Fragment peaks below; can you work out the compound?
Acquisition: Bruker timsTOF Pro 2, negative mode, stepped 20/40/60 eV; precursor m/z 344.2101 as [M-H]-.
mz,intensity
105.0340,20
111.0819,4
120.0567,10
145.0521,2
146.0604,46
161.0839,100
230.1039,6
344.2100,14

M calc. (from [M-H]-): 344.2101 + 1.0073 = 345.2174 Da
Taking C18H27N5O2 from the 18 candidates at 10 ppm (+2.6 ppm error, RDBE 8).
Major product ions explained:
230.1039 C11H12N5O-, loss of C7H14O
161.0839 C8H9N4-, loss of C10H17NO2
111.0819 C7H11O-, loss of C11H15N5O
Structure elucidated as c1c(NC(=O)NCCOC2CCCCC2C)cnc2c1c(C)nn2C; its formula is C18H27N5O2.
